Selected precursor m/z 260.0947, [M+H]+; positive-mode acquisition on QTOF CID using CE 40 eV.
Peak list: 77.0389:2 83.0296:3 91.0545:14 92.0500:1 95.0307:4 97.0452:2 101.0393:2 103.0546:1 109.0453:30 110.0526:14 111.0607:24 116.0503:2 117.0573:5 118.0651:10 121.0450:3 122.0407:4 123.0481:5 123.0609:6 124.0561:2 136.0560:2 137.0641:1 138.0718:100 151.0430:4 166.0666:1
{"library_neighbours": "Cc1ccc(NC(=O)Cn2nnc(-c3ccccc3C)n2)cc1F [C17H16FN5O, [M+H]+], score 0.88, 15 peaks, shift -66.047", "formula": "C12H10FN5O", "diagnostic_ions": "109.0453 = fluorobenzyl, 77.0389 = phenyl", "groups": "amide, nitrile, benzene ring, aryl fluoride", "smiles": "Cc1ccc(NC(=O)Cn2cnnc2C#N)cc1F", "name": "2-(3-cyano-4H-1,2,4-triazol-4-yl)-N-(3-fluoro-4-methylphenyl)acetamide"}
